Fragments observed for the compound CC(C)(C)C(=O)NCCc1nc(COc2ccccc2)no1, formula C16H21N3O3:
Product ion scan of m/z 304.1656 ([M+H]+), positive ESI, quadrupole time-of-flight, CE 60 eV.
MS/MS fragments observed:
dominant (above 30% of base peak) at m/z 132.0447 / 122.0604 / 104.0498 / 94.0655 [C6H8N+] / 80.0501 [C5H6N+] / 77.0392 [C6H5+].
intermediate (5-30%) at m/z 149.0715 [C8H9N2O+] / 121.0766 / 120.0448 / 108.0450 / 102.0916 [C5H12NO+] / 95.0496 [C6H7O+].
Ion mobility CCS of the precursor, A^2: 173.1
